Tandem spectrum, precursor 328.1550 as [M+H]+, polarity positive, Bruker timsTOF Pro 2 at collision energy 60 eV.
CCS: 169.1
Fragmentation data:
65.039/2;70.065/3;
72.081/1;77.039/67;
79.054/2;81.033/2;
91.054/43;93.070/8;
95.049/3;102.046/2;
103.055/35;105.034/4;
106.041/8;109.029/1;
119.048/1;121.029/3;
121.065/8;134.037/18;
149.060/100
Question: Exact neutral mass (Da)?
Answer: 327.1471
Question: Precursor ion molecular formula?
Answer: C19H22NO4+
Question: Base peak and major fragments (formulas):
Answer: 149.060 C9H9O2+, 91.054 C7H7+, 77.039 C6H5+
Question: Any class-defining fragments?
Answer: 105.034 = benzoyl, 91.054 = benzyl/tropylium, 77.039 = phenyl
Question: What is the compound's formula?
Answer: C19H21NO4
Question: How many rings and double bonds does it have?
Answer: 10
Question: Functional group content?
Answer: amide, phenol, benzene ring
Question: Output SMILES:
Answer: CCc1ccc(C(=O)N(C)CC2COc3ccccc3O2)c(O)c1
